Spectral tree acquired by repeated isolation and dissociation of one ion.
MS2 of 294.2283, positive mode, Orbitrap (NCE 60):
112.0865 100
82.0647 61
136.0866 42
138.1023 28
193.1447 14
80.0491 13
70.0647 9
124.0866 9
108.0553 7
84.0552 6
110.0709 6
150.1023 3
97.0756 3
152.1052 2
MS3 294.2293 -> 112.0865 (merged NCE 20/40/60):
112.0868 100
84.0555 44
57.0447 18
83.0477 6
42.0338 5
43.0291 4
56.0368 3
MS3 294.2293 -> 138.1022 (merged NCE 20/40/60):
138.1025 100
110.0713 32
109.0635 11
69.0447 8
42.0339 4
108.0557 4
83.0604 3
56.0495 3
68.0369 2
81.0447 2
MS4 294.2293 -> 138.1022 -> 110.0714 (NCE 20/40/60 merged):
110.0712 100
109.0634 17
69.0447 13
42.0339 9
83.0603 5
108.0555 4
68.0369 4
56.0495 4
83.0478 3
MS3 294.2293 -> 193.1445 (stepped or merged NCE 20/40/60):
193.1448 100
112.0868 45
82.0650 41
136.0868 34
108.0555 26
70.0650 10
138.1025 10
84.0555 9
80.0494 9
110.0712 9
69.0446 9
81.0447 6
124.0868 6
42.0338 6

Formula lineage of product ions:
C15H28N5O+ -(C10H18N2O)-> C5H10N3+
C15H28N5O+ -(C8H16N2O)-> C7H12N3+ -(C2H4)-> C5H8N3+
C15H28N5O+ -(C5H11NO)-> C10H17N4+
1. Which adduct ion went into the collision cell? [M+H]+
2. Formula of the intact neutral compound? C15H27N5O
3. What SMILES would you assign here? CCN(CC)C(=O)CN1CCN(c2nccn2CC)CC1
